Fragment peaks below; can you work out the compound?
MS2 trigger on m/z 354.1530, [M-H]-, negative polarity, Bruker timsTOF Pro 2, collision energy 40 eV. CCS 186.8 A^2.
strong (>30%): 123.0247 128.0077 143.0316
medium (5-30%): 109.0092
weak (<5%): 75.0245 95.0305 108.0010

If [M-H]- is correct, the neutral compound is 354.1530 + 1.0073 = 355.1603 Da.
Elemental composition C18H23F2NO4 (+2.1 ppm, RDBE 7), picked from 54 formulas within 10 ppm.
Assigned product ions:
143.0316 C7H5F2O-, loss of C11H17NO3
128.0077 C6H2F2O-, loss of C12H20NO3
123.0247 C7H4FO-, loss of C11H18FNO3
109.0092 C6H2FO-, loss of C12H20FNO3
Fragment-to-structure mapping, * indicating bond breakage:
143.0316 *c1c(F)ccc(OC)c1F
128.0077 *Oc1ccc(F)c(*)c1F
All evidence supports C18H23F2NO4 with the connectivity CCOC1CC(NC(=O)c2c(F)ccc(OC)c2F)C12CCOCC2.
